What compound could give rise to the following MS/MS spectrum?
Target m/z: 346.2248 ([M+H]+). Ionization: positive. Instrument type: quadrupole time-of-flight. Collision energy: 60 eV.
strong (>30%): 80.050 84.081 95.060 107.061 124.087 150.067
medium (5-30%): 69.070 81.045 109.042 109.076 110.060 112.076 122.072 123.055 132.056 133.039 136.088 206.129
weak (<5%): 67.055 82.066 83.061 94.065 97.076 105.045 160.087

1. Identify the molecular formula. C18H27N5O2
2. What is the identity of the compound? N-cyclopentyl-3-{1H,4H,5H,6H,7H-pyrazolo[4,3-c]pyridine-5-carbonyl}piperidine-1-carboxamide
3. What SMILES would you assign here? O=C(NC1CCCC1)N1CCCC(C(=O)N2CCc3[nH]ncc3C2)C1
